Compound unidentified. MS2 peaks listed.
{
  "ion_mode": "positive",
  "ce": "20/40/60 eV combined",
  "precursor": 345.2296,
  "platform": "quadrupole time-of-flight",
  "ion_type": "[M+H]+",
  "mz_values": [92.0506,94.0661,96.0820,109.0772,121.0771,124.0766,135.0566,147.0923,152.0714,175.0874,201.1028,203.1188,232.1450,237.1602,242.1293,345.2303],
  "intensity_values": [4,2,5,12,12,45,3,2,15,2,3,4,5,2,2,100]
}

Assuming [M+H]+, subtracting the adduct gives 345.2296 - 1.0073 = 344.2223 Da for the neutral.
Formula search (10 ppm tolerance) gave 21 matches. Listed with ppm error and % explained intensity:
C16H29FN4O3 -0.1 ppm, 85%
C17H33N2O3P -1.6 ppm, 88%
C19H28N4O2 +3.2 ppm, 100%
C12H25FN10O +7.7 ppm, 92%
Since C19H28N4O2 explains more fragment intensity than any rival, it was chosen (+3.2 ppm, RDBE 8).
Reading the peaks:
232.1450 C13H18N3O+, loss of C6H11NO
152.0714 C8H10NO2+, loss of C11H19N3
124.0766 C7H10NO+, loss of C12H19N3O
121.0771 C7H9N2+, loss of C12H20N2O2
109.0772 C6H9N2+, loss of C13H20N2O2
Substructures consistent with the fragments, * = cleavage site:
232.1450 *CN1CCCC(C(=O)Nc2cccc(C)n2)C1
152.0714 *C(=O)CN1CCCC(C(*)=O)C1
124.0766 *CC(=O)NC1CCCC1
109.0772 *Nc1cccc(C)n1
Note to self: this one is Cc1cccc(NC(=O)C2CCCN(CC(=O)NC3CCCC3)C2)n1, C19H28N4O2.
